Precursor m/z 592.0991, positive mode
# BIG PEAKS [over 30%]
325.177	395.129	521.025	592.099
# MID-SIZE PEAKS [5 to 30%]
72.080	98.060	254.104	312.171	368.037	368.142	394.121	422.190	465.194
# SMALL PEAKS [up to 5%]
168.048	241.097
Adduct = [M+H]+
Neutral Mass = 591.0913
Formula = C23H26IN7O2S
Neutral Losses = C4H9N (pyrrolidine) to 521.025
Smiles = c1(NCCCNC(=O)c2cccs2)nc(Nc2cccc(NC(=O)N3CCCC3)c2)ncc1I
Instrument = Orbitrap ID-X
Collision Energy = NCE 20%
